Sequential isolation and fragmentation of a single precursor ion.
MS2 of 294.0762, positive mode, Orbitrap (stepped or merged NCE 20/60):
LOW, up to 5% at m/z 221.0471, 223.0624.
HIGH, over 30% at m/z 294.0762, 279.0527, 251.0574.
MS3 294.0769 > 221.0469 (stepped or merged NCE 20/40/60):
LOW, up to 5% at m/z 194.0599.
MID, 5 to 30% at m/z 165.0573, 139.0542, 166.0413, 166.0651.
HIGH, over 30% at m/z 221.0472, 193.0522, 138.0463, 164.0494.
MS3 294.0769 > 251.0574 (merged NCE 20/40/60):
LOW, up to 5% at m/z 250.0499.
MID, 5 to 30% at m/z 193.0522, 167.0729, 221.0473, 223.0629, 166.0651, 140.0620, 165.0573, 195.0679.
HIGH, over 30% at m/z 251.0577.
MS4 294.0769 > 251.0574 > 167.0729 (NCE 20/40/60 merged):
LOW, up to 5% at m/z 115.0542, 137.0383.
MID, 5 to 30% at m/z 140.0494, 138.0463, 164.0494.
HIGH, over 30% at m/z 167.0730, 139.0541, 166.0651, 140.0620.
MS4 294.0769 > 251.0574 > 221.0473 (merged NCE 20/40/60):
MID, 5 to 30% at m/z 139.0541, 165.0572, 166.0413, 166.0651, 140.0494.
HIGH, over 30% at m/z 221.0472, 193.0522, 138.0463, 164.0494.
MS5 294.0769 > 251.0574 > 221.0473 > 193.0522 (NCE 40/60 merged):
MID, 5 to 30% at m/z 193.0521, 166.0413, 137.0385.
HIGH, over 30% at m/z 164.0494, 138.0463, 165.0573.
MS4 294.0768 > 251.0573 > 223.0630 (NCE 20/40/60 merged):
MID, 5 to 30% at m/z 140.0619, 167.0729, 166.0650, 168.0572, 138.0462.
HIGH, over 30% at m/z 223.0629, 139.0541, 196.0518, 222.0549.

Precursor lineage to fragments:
C17H12NO4+ -(C3H5O2)-> C14H7NO2+
C17H12NO4+ -(C2H3O)-> C15H9NO3+ -(CH2O)-> C14H7NO2+ -(CO)-> C13H7NO+
C17H12NO4+ -(C2H3O)-> C15H9NO3+ -(CO)-> C14H9NO2+
ADDUCT: [M+H]+
FORMULA: C17H11NO4
CLASS: Aristolactams
SMILES: COc1cccc2c1cc1c3c(cc4c(c32)OCO4)C(=O)N1
NAME: Aristololactam
